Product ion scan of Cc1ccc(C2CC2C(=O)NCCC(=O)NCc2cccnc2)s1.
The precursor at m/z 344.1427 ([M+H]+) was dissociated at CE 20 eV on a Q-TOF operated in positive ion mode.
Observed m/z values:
109.076[18.9] (C6H9N2+) / 111.027[2.8] (C6H7S+) / 132.057[2.1] / 137.042[17.8] (C8H9S+) / 138.056[11.8] (C7H8NO2+) /
153.037[2.5] (C8H9OS+) / 163.087[5.4] (C9H11N2O+) / 165.038[100.0] (C9H9OS+) / 167.034[4.4] / 180.114[38.6] (C9H14N3O+) /
194.064[11.4] (C10H12NOS+) / 236.075[51.3] (C12H14NO2S+) / 238.074[3.1] / 246.124[12.9] (C13H16N3O2+) / 326.133[2.0] (C18H20N3OS+) /
344.143[42.5] (C18H22N3O2S+)
